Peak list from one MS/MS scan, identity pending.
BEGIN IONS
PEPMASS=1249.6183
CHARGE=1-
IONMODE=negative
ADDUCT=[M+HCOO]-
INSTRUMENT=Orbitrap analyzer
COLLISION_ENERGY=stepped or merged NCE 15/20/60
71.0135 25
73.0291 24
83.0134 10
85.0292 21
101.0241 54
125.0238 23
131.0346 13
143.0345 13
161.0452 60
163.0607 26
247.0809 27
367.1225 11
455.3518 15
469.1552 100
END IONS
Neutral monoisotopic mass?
1204.6241
Can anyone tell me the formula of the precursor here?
C60H97O27-
What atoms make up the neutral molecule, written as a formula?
C59H96O25
What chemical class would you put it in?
Terpene glycosides
Substructure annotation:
ester; alcohol; glycoside
Annotated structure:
CC1OC(OC2C(CO)OC(OC(=O)C34CCC(C)(C)CC3C3=CCC5C6(C)CCC(OC7OCC(O)C(O)C7OC7OC(CO)C(O)C(O)C7OC7OC(C)C(O)C(O)C7O)C(C)(C)C6CCC5(C)C3(C)CC4)C(O)C2O)C(O)C(O)C1O
